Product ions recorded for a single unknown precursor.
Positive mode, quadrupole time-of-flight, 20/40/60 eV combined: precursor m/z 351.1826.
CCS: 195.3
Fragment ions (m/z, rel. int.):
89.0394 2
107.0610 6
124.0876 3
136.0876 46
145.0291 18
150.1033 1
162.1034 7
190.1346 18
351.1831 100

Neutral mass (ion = [M+H]+): 351.1826 - 1.0073 = 350.1753 Da.
Taking C20H22N4O2 from the 45 candidates at 10 ppm (+3.0 ppm error, RDBE 12).
Annotated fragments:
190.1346 C11H16N3+, loss of C9H7NO2
162.1034 C9H12N3+, loss of C11H11NO2
145.0291 C9H5O2+, loss of C11H18N4
136.0876 C7H10N3+, loss of C13H13NO2
107.0610 C6H7N2+, loss of C14H16N2O2
Conclusion: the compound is Cc1cc(N2CCC(NC(=O)c3cc4ccccc4o3)CC2)nc(C)n1, formula C20H22N4O2.
